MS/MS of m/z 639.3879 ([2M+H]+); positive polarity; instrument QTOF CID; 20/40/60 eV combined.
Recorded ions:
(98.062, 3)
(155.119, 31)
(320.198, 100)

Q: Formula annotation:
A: C17H25N3O3
Q: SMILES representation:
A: COc1cccc(NC(=O)CCN(C)C2CCC(=O)N(C)C2)c1
